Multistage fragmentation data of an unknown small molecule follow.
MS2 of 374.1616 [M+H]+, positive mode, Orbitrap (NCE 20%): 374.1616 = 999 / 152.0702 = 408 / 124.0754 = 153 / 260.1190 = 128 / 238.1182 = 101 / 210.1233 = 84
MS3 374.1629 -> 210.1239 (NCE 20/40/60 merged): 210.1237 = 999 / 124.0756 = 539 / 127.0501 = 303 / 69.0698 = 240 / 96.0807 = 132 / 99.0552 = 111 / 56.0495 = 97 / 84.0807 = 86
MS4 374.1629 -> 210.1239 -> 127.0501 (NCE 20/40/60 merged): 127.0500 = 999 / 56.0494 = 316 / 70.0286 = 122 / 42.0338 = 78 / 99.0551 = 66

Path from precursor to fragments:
C18H21FN5O3+ -(C8H5FN2O)-> C10H16N3O2+ -(C5H9N)-> C5H7N2O2+
Which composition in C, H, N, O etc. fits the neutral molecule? C18H20FN5O3. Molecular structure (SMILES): O=C(CN1CCCC(c2nc(-c3ccc(F)cc3)no2)C1)N1CCNC1=O.
